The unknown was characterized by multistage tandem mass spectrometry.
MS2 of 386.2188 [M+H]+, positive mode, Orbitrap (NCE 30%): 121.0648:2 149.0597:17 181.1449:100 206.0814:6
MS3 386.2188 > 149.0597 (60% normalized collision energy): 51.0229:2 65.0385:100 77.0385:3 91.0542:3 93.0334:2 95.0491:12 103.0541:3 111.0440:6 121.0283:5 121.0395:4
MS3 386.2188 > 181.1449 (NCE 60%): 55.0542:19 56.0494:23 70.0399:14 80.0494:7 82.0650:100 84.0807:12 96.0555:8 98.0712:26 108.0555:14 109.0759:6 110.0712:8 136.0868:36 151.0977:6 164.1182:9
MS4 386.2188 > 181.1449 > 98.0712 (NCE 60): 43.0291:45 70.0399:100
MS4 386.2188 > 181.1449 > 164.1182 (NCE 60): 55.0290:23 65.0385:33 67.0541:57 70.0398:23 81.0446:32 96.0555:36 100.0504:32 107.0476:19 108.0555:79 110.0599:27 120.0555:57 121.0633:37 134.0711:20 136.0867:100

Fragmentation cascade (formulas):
C20H28N5O3+ -(C11H19N5O)-> C9H9O2+
C20H28N5O3+ -(C11H11NO3)-> C9H17N4+ -(C5H9N)-> C4H8N3+
C20H28N5O3+ -(C11H11NO3)-> C9H17N4+ -(H3N)-> C9H14N3+
Formula	C20H27N5O3
Smiles	c1(C(=O)NCC(=O)N2CCC(c3nncn3CC)CC2)ccccc1OCC
